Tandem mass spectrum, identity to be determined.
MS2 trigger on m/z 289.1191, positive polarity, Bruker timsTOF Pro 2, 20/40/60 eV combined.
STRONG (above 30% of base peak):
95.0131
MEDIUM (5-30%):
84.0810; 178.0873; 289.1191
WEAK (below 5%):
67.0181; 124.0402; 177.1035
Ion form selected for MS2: [M+H]+. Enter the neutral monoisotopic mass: 288.1110. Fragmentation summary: 178.0873 C10H12NO2+, 95.0131 C5H3O2+, 84.0810 C5H10N+. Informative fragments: 84.0810 = tetrahydropyridinium (piperidine type). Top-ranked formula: C15H16N2O4. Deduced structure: O=C(NC1CCN(C(=O)c2ccoc2)CC1)c1ccoc1.
